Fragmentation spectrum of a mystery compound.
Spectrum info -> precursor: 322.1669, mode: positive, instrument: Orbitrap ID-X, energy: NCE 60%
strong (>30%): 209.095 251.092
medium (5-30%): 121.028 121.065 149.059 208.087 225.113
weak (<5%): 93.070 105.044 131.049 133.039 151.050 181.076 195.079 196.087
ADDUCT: [M+H]+
NEUTRAL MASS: 321.1590
PRECURSOR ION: C18H20N5O+
FRAGMENTS: 149.059 C7H7N3O+
FORMULA: C18H19N5O
RDBE: 12
GROUPS: urea; benzene ring; pyridine; imidazole
SMILES: O=C(NCc1ccc(-n2cnc3ccccc32)nc1)NC1CCC1
